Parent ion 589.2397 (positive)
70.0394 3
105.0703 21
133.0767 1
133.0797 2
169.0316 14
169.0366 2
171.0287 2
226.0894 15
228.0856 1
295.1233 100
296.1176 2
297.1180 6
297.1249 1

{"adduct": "[2M+H]+", "neutral_mass": "294.1150", "formula": "C13H18N4O2S", "fragments": "226.0894 C11H16NO2S+, 169.0316 C8H9O2S+, 105.0703 C8H9+", "smiles": "Cc1ccc(S(=O)(=O)NC(C)Cn2cncn2)c(C)c1", "instrument": "Bruker timsTOF Pro 2", "collision_energy": "20/40/60 eV combined", "ccs": "229.8"}
